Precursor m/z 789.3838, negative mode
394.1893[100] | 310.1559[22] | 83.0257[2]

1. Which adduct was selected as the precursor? [2M-H]-
2. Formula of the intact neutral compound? C21H25N5O3
3. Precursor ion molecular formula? C42H49N10O6-
4. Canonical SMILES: Cc1nc(C2(NC(=O)c3ccc4c(c3)[nH]c(=O)n4C3CCCC3)CCCC2)no1
5. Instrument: Bruker timsTOF Pro 2
6. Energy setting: stepped 20/40/60 eV
7. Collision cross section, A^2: 284.9
